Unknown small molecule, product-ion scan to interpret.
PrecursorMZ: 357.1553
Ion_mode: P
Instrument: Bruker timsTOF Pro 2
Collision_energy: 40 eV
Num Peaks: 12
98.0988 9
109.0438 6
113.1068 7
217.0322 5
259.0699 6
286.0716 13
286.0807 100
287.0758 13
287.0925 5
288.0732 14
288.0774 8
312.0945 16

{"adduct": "[M+H]+", "formula": "C19H21FN4S", "groups": "tertiary amine; aniline nitrogen; benzene ring; piperazine; thiophene; pyrimidine; aryl fluoride", "smiles": "c1cc(-c2c(C)sc3ncnc(N4CCN(CC)CC4)c23)ccc1F"}
